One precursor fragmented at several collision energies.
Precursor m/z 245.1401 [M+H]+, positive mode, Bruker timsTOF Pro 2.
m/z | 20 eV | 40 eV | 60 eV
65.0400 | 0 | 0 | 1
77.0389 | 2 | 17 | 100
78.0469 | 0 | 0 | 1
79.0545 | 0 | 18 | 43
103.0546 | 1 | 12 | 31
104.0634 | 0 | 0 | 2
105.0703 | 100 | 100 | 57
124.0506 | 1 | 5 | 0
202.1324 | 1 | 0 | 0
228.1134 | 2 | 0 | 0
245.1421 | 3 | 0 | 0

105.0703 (C8H9+) rules the low-energy spectrum, and 77.0389 (C6H5+) rules the high-energy one.
Q: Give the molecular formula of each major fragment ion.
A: 105.0703 C8H9+, 103.0546 C8H7+, 79.0545 C6H7+, 77.0389 C6H5+
Q: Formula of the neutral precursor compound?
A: C13H16N4O
Q: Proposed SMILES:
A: C(=O)(NCc1ccccc1C)c1n[nH]c(C)c1N
Q: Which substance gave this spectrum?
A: 4-amino-5-methyl-N-[(2-methylphenyl)methyl]-1H-pyrazole-3-carboxamide
